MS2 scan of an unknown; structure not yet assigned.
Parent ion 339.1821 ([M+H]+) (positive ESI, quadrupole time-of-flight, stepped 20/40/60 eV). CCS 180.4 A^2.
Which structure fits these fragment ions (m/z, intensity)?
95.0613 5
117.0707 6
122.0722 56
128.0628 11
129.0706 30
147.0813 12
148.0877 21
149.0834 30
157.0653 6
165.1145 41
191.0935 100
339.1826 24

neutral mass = 338.1743
precursor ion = C19H23N4O2+
formula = C19H22N4O2
smiles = C1CN(C(=O)C2(O)CCc3ccccc3C2)CCN1c1ncccn1
